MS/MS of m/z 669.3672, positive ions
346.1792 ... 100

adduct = [2M+Na]+
formula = C21H25NO2
rdbe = 10
instrument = Bruker timsTOF Pro 2
collision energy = 60 eV
ccs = 262.6
